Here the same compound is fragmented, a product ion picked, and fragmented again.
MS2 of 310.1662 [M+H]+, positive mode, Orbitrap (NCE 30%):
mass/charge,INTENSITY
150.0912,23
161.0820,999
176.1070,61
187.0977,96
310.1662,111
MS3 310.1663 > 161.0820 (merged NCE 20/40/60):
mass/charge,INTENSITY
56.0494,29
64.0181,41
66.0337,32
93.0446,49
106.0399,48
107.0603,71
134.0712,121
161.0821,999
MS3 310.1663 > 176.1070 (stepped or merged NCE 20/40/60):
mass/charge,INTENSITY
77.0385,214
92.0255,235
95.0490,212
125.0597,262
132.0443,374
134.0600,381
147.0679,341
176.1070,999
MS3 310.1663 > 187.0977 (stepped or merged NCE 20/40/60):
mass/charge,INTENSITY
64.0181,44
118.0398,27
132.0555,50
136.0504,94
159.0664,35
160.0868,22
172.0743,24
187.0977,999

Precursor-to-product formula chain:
C17H20N5O+ -(C9H11NO)-> C8H9N4+
C17H20N5O+ -(C6H6N4)-> C11H14NO+
C17H20N5O+ -(C7H9NO)-> C10H11N4+
formula	C17H19N5O
smiles	n12ccnc(N3CCN(c4cccc(OC)c4)CC3)c1ccn2
